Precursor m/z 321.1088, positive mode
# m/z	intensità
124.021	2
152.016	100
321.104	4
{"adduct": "[M+H]+", "formula": "C16H20N2OS2", "fragments": "152.016 C7H6NOS+", "instrument": "Orbitrap ID-X", "collision_energy": "NCE 15%"}
